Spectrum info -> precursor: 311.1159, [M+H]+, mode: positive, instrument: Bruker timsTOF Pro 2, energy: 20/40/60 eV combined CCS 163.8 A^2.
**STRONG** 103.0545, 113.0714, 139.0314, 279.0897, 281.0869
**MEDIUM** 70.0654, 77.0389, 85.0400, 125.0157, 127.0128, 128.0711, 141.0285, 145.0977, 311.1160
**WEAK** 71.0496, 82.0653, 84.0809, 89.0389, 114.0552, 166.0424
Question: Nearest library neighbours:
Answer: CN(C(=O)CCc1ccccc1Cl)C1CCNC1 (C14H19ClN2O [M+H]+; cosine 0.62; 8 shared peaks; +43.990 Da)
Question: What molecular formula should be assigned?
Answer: C15H19ClN2O3
Question: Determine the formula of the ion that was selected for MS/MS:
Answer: C15H20ClN2O3+
Question: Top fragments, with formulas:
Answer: 279.0897 C14H16ClN2O2+, 139.0314 C8H8Cl+, 103.0545 C8H7+
Question: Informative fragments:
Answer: 125.0157 = chlorobenzyl; 77.0389 = phenyl; 70.0654 = pyrrolinium (proline/pyrrolidine immonium)
Question: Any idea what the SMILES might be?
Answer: COC(=O)N1CCC(NC(=O)CCc2cccc(Cl)c2)C1
